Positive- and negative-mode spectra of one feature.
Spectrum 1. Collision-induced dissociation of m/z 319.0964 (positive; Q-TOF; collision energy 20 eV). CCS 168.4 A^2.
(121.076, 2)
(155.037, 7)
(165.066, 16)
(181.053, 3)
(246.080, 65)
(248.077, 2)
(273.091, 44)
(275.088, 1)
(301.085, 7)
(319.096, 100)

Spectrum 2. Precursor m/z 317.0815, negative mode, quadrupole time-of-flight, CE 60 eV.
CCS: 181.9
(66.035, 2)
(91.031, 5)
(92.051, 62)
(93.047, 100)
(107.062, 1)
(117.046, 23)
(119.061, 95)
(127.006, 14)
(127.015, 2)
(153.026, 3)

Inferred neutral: 318.0891 from 319.0964 as [M+H]+; 318.0888 from 317.0815 as [M-H]-
Formula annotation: C15H15ClN4O2
Annotate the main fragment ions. from the [M-H]- precursor, 127.006 C5H4ClN2-, 119.061 C7H7N2-, 117.046 C7H5N2-, 93.047 C5H5N2-
Predicted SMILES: O=C(O)c1cccc(N2CCN(c3ccc(Cl)cn3)CC2)n1
